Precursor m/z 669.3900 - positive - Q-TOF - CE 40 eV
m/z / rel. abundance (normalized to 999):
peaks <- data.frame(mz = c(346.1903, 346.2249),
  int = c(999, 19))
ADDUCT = [2M+Na]+
NEUTRAL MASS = 323.1998
FORMULA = C20H25N3O
